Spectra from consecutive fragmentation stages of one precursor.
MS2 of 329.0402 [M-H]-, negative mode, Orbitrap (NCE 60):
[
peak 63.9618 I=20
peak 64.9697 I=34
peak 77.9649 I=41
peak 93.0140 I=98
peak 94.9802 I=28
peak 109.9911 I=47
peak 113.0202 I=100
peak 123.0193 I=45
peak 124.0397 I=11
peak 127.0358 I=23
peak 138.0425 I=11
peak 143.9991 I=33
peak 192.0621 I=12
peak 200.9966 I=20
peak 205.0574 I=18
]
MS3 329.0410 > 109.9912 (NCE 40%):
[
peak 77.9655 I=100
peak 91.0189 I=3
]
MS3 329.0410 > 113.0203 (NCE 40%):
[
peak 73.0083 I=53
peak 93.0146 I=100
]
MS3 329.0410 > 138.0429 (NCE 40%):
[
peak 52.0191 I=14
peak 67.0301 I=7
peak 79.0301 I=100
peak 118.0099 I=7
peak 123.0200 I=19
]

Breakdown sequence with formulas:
C13H11F2N2O4S- -(C7H8N2O4S)-> C6H3F2-
C13H11F2N2O4S- -(C7H5F2O2S)-> C6H6N2O2-
formula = C13H12F2N2O4S
smiles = COC(=O)C1=CN(Cc2cc(F)cc(F)c2)S(=O)(=O)N=C1C
